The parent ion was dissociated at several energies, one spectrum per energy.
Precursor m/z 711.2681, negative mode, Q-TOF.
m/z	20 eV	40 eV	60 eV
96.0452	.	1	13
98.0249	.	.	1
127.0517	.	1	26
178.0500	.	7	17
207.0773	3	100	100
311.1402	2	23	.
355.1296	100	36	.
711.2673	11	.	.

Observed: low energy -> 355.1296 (C19H19N2O5-) base peak; high energy -> 207.0773 (C10H11N2O3-) base peak.
Question: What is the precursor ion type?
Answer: [2M-H]-
Question: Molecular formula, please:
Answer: C19H20N2O5
Question: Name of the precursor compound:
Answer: 5-({[5-oxo-1-(2-phenylethyl)pyrrolidin-3-yl]formamido}methyl)furan-2-carboxylic acid
Question: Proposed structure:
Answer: c1ccccc1CCN1CC(C(=O)NCc2ccc(C(=O)O)o2)CC1=O
